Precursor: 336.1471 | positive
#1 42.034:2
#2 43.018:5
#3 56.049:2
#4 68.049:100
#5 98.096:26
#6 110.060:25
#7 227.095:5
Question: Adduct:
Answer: [M+H]+
Question: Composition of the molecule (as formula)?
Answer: C17H22ClN3O2
Question: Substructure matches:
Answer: tertiary amine; pyridine; piperidine; aryl chloride
Question: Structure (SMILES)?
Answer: Cc1noc(C)c1CN1CCC(COc2ccncc2Cl)CC1
Question: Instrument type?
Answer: Orbitrap ID-X
Question: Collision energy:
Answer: NCE 60
